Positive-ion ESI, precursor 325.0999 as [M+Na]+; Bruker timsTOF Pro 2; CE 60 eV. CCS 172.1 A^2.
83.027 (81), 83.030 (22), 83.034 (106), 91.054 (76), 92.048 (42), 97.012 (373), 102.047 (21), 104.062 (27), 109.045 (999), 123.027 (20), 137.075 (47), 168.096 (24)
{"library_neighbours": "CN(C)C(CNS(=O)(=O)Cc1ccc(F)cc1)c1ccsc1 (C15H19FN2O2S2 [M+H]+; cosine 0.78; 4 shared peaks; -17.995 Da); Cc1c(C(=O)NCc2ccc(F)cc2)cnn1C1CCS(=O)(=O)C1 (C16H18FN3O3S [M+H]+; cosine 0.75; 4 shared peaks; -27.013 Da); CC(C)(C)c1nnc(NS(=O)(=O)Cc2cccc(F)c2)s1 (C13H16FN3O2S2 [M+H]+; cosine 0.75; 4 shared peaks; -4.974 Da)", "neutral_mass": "302.1100", "formula": "C13H19FN2O3S", "fragments": "137.075 C4H13N2OS+; 109.045 C7H6F+; 92.048 C4H7NNa+; 91.054 C7H7+", "smiles": "CCNC(=O)CN(CC)S(=O)(=O)Cc1ccccc1F"}
